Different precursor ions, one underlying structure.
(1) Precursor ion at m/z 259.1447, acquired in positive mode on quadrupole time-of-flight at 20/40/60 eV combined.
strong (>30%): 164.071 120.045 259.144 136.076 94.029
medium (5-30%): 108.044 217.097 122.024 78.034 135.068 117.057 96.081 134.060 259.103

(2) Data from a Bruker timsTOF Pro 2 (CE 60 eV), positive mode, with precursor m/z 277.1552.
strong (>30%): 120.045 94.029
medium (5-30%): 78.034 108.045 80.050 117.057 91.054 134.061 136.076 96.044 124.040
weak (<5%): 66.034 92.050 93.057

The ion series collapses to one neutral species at 276.1480 from 259.1447 as [M+H-H2O]+, 276.1479 from 277.1552 as [M+H]+.
1. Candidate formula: C15H20N2O3
2. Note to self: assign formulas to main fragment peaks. from the [M+H]+ precursor, 120.045 C7H6NO+; 108.045 C6H6NO+; 94.029 C5H4NO+; 80.050 C5H6N+; 78.034 C5H4N+
3. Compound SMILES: CCCOc1cccnc1C(=O)N1CC(O)C2(CC2)C1
